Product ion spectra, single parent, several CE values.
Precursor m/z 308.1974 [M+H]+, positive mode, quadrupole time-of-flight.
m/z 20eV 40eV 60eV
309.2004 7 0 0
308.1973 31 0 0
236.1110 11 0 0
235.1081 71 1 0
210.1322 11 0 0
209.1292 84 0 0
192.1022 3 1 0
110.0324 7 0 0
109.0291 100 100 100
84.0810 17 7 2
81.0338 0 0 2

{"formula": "C16H25N3O3", "smiles": "O=C(NC1CCN(C(=O)NCC(C)C)CC1)c1ccoc1C"}
